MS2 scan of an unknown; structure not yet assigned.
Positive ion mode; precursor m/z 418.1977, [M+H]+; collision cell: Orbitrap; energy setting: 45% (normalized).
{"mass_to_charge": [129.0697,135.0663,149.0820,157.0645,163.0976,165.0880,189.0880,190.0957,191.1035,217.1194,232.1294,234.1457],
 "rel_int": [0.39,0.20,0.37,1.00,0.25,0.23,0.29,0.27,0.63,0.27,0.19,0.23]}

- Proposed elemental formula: C22H23N7O2
- Assigned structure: CCn1nnc2c(N3CCN(C(=O)COc4ccc5ccccc5c4)CC3)ncnc21
